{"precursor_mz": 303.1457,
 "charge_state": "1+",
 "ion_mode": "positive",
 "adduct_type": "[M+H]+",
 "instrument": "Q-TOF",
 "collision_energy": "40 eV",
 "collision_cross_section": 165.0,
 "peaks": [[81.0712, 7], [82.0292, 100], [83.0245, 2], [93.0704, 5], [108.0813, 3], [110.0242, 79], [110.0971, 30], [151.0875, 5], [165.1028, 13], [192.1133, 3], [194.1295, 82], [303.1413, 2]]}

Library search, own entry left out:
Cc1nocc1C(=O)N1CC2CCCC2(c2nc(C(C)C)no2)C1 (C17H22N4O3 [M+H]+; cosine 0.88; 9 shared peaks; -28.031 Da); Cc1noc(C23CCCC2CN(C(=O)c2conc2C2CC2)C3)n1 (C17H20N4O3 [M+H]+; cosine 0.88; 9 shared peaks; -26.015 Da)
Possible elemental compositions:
C8H24ClN6O2P (-0.9 ppm), C15H18N4O3 (+1.8 ppm), C12H19FN4O4 (-2.0 ppm), C12H25ClF2N2S (-3.6 ppm), C11H22F3N2O2P (+4.4 ppm); 33 CHNOPSFCl formulas within 10 ppm
Molecular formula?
C15H18N4O3
Fragment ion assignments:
194.1295 C10H16N3O+; 165.1028 C9H13N2O+; 110.0971 C7H12N+; 110.0242 C5H4NO2+; 82.0292 C4H4NO+
What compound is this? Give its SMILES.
Cc1noc(C23CCCC2CN(C(=O)c2conc2C)C3)n1
Compound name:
5-[(3aR,6aR)-2-(3-methyl-1,2-oxazole-4-carbonyl)-octahydrocyclopenta[c]pyrrol-3a-yl]-3-methyl-1,2,4-oxadiazole
